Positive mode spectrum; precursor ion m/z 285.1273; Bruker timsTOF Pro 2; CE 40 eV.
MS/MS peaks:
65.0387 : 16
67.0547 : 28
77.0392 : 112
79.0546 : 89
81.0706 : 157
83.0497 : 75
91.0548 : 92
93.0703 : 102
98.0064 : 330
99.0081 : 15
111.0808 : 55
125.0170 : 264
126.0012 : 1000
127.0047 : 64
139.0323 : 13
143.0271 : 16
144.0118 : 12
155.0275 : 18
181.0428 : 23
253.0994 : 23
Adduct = [M+H]+
Formula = C13H20N2O3S
Smiles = COCC(NC(=O)c1cc(C)sn1)C1CCOCC1
